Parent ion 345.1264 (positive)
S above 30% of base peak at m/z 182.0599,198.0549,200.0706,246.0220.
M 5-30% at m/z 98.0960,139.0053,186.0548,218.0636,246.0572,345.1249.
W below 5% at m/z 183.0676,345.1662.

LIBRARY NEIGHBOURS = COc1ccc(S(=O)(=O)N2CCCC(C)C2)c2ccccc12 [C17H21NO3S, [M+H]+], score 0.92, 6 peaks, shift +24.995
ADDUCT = [M+H]+
FORMULA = C18H20N2O3S
FRAGMENTS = 246.0572 C13H12NO2S+, 246.0220 C12H8NO3S+, 218.0636 C12H12NOS+, 182.0599 C12H8NO+, 98.0960 C6H12N+
SMILES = CN1C(=O)c2cccc3c(S(=O)(=O)N4CCCCCC4)ccc1c23
INSTRUMENT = Orbitrap ID-X
COLLISION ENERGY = stepped or merged NCE 20/30/60
